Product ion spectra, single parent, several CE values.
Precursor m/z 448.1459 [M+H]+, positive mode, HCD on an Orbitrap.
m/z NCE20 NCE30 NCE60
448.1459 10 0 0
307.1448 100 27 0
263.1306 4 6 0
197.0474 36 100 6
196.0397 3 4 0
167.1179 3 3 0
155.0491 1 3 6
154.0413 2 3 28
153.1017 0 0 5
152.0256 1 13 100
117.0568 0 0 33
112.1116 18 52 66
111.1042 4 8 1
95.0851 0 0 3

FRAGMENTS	197.0474 C9H10ClN2O+; 154.0413 C8H9ClN+; 152.0256 C8H7ClN+; 117.0568 C8H7N+; 112.1116 C7H14N+
FORMULA	C22H26ClN3O3S
CLASS	Benzene and substituted derivatives / Sulfanilides
SMILES	Cc1cc(Cl)ccc1N(CC(=O)NN=C1CCCCCC1)S(=O)(=O)c1ccccc1
